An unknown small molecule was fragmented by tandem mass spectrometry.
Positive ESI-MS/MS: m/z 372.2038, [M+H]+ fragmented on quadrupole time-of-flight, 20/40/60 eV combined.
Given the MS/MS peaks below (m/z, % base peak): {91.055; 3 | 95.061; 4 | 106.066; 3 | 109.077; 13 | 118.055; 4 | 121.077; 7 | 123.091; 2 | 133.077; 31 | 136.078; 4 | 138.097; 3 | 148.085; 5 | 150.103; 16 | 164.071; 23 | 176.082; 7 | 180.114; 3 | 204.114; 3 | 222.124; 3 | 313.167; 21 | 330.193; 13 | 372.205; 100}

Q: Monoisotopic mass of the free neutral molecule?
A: 371.1957
Q: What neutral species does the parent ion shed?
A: C2H2O (ketene) to 330.193
Q: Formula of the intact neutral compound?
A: C19H25N5O3
Q: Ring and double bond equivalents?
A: 10
Q: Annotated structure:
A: CC(=O)NC1CN(C(=O)c2noc3c2CCCCC3)CC1c1ccnn1C
